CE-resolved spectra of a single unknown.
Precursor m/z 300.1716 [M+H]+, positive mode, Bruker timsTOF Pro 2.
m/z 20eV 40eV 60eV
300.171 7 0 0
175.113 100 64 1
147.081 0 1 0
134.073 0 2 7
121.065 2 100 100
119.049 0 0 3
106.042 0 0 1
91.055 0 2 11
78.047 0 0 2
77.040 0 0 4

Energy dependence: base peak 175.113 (C12H15O+) at low CE -> 121.065 (C8H9O+) at high CE.
What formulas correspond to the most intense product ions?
175.113 C12H15O+; 121.065 C8H9O+; 91.055 C7H7+
What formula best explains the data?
C17H21N3O2
Tentative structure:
COc1ccc(C2(C(=O)NCc3cc[nH]n3)CCCC2)cc1
